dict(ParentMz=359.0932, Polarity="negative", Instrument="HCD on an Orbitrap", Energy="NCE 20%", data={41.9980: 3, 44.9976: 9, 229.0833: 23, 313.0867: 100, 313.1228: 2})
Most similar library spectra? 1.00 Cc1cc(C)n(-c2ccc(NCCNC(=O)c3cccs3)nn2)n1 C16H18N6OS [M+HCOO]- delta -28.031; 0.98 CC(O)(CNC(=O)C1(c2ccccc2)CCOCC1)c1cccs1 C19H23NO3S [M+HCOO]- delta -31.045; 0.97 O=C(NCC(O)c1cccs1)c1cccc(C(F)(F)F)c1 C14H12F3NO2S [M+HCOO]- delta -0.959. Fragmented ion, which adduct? [M+HCOO]-. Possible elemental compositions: C14H14N6OS (+0.1 ppm), C10H17ClF2N4O3 (-2.3 ppm), C9H14F4N6S (+4.2 ppm); 30 CHNOPSFCl formulas within 5 ppm. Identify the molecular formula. C14H14N6OS. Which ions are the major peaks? 313.0867 C14H13N6OS-, 229.0833 C10H9N6O-. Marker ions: 41.9980 = cyanate. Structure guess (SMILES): c1(-n2cccn2)ccc(NCCNC(=O)c2cccs2)nn1.
